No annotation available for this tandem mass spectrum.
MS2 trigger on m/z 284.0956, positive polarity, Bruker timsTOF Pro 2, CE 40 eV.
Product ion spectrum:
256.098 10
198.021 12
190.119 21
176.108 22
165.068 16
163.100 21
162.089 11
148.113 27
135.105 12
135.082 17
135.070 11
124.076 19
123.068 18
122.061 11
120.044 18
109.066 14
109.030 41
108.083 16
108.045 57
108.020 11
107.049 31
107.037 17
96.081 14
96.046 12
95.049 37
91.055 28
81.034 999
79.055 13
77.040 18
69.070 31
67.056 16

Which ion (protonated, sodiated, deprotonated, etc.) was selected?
[M+H-CH3OH]+
From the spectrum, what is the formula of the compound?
C14H21NO5S
Annotated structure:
COCc1ccc(C(=O)N2CCC(C)(C)S(=O)(=O)CC2)o1
Compound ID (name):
4-[5-(methoxymethyl)furan-2-carbonyl]-7,7-dimethyl-1lambda6,4-thiazepane-1,1-dione
